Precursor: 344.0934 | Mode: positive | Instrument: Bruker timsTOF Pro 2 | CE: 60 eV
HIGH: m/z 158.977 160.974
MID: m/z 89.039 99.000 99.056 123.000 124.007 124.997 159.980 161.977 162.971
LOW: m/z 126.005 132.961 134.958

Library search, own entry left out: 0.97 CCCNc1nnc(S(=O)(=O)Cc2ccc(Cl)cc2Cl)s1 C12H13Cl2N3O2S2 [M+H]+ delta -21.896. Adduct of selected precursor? [M+H]+. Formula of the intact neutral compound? C15H19Cl2N3O2. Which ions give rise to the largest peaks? 158.977 C7H5Cl2+; 123.000 C7H4Cl+; 99.056 C4H7N2O+; 89.039 C7H5+. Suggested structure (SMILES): CC(C)N(Cc1ccc(Cl)c(Cl)c1)C(=O)C1(NC(N)=O)CC1.
